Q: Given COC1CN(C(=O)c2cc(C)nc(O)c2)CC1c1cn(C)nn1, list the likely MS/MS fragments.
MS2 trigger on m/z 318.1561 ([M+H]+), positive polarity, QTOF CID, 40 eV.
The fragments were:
80.0501  14 [C5H6N+]; 94.0656  12 [C6H8N+]; 107.0617  8 [C6H7N2+]; 108.0448  100 [C6H6NO+]; 111.0683  12; 121.0763  11 [C7H9N2+]; 136.0397  63 [C7H6NO2+]; 199.0865  7 [C12H11N2O+]
